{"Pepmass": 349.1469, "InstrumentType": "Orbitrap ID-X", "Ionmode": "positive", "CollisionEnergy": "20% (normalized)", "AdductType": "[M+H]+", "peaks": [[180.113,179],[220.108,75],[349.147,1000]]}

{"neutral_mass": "348.1398", "candidate_formulas": "C17H18F2N4O2 (-0.5 ppm), C9H20ClF3N8O (-1.3 ppm), C10H25ClN4O7 (-4.5 ppm); 39 CHNOPSFCl formulas within 5 ppm", "formula": "C17H18F2N4O2", "fragments": "220.108 C11H14N3O2+, 180.113 C9H14N3O+", "name": "N-(2,4-difluorophenyl)-2-{[6-methyl-2-(pyrrolidin-1-yl)pyrimidin-4-yl]oxy}acetamide", "smiles": "Cc1cc(OCC(=O)Nc2ccc(F)cc2F)nc(N2CCCC2)n1"}
